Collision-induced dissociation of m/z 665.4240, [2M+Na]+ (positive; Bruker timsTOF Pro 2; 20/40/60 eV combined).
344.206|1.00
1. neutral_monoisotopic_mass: 321.2165
2. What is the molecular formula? C16H27N5O2
3. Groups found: amide, alcohol, tertiary amine, pyrrolidine
4. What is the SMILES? CC1CCC(NC(=O)CN2CCC(O)(Cn3ccnn3)C2)CC1
